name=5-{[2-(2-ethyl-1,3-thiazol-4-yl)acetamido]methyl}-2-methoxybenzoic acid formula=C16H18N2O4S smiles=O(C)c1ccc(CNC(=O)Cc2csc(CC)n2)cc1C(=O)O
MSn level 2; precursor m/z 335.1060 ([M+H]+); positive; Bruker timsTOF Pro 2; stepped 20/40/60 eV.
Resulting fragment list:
big peaks, above 30% of base peak: 165.055 [C9H9O3+]	133.029 [C8H5O2+]
mid-size peaks, 5-30%: 105.034 [C7H5O+]	335.107 [C16H19N2O4S+]	77.039 [C6H5+]	317.096 [C16H17N2O3S+]
small peaks, below 5%: 126.037 [C6H8NS+]
Ion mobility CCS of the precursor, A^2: 171.4
